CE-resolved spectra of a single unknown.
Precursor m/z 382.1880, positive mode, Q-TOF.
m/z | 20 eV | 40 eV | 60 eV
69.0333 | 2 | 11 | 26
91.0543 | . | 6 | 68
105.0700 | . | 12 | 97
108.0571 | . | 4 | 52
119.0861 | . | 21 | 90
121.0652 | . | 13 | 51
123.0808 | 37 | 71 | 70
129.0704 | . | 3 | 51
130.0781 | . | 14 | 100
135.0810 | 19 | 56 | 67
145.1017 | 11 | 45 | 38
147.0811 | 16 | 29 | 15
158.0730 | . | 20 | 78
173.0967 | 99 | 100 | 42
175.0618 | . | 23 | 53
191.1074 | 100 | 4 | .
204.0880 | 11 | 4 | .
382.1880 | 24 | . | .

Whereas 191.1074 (C12H15O2+) is the most intense fragment under gentle conditions, 130.0781 (C10H10+) prevails under harsh ones.
ADDUCT	[M+H]+
FORMULA	C20H23N5O3
SMILES	Cc1ccc(CNC(=O)c2nc3nc(C)cc(C)n3n2)c(OC2CCOC2)c1
